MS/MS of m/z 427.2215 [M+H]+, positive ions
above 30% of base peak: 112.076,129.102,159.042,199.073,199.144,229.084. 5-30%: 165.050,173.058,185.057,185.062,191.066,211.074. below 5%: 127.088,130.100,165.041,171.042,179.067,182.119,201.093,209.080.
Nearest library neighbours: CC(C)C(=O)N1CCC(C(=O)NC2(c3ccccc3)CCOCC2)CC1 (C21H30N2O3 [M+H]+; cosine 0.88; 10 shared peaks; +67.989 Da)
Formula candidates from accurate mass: C14H31ClF4N6O2 (+2.1 ppm), C22H29F3N2O3 (+2.8 ppm), C28H30N2S (+2.9 ppm), C18H36FN2O4PS (+5.8 ppm), C20H36ClFO6 (-9.9 ppm); 109 CHNOPSFCl formulas within 10 ppm
Composition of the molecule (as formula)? C22H29F3N2O3
Which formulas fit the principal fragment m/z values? 199.073 C11H10F3+; 129.102 C6H13N2O+; 112.076 C6H10NO+
Enter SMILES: CC(C)C(=O)N1CCC(C(=O)NC2(c3cccc(C(F)(F)F)c3)CCOCC2)CC1
Which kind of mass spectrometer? Bruker timsTOF Pro 2
Energy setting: 40 eV
Collision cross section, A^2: 193.2
